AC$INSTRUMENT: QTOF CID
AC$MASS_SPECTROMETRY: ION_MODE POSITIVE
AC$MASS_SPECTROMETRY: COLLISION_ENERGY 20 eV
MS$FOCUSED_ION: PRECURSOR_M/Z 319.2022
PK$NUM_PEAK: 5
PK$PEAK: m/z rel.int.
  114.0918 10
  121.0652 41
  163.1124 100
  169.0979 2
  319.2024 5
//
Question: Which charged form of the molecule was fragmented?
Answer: [M+H]+
Question: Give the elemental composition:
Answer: C18H26N2O3
Question: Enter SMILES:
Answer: Cc1ccc(CNC(=O)NC2CC3CCC2O3)c(OC(C)C)c1
Question: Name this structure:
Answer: 1-{[4-methyl-2-(propan-2-yloxy)phenyl]methyl}-3-{7-oxabicyclo[2.2.1]heptan-2-yl}urea
